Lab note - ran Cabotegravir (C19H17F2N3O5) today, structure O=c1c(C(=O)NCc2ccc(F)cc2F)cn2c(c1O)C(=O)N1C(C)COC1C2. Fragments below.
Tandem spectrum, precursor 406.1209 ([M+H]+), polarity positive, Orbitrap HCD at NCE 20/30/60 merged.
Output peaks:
# Intense, >30%
127.0351 281.0766
# Moderate, 5-30%
100.0755 [C5H10NO+] 154.0132 219.0762 [C11H11N2O3+] 235.0711 [C11H11N2O4+] 253.0814 406.1214 [C19H18F2N3O5+]
